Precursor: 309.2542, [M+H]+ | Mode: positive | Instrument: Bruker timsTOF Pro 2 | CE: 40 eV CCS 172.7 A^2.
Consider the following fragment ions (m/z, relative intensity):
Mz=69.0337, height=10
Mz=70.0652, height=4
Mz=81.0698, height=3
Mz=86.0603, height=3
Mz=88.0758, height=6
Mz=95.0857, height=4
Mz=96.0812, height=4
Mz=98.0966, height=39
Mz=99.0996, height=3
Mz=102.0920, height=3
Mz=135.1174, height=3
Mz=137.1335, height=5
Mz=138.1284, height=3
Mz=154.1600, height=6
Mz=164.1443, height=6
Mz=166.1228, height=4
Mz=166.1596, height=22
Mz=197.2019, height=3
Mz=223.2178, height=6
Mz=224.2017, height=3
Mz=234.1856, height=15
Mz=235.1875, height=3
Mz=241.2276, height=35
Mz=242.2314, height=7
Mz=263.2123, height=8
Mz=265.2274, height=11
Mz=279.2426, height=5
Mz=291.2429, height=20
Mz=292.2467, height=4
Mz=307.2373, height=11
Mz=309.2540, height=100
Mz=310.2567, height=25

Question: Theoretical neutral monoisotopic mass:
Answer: 308.2464
Question: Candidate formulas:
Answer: C11H32N8S (-0.5 ppm), C18H32N2O2 (+1.8 ppm), C13H33ClN6 (+4.5 ppm), C11H29FN8O (+6.8 ppm); 7 CHNOPSFCl formulas within 10 ppm
Question: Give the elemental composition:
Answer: C18H32N2O2
Question: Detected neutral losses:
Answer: H2O (water) to 291.2429
Question: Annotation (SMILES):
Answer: O=C(C1CC1)N1CCCCCC1C1CCN(CCCO)CC1
